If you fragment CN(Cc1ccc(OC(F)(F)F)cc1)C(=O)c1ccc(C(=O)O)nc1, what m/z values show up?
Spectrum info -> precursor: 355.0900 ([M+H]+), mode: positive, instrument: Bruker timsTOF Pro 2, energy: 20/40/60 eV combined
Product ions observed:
355.091 19
337.080 19
309.085 7
271.100 7
243.094 18
175.037 100
109.045 9
89.039 10
CCS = 174.8
